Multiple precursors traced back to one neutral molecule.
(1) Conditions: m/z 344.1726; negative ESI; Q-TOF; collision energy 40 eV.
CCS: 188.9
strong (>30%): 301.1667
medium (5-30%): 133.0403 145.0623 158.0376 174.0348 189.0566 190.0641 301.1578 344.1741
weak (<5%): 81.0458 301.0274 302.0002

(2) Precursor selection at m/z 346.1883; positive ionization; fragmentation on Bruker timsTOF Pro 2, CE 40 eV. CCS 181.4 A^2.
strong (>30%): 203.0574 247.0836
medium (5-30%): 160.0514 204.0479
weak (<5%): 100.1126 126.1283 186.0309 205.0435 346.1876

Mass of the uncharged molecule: 345.1799 from 344.1726 as [M-H]-; 345.1810 from 346.1883 as [M+H]+.
formula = C17H23N5O3
fragments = from the [M+H]+ precursor, 247.0836 C11H11N4O3+; 203.0574 C9H7N4O2+; 186.0309 C9H4N3O2+; 160.0514 C8H6N3O+; 126.1283 C8H16N+
smiles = CC1CCCCN1CCNC(=O)c1cc(C)c2c(=O)[nH]c(O)nc2n1
name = 2-hydroxy-5-methyl-N-[2-(2-methylpiperidin-1-yl)ethyl]-4-oxo-3H,4H-pyrido[2,3-d]pyrimidine-7-carboxamide
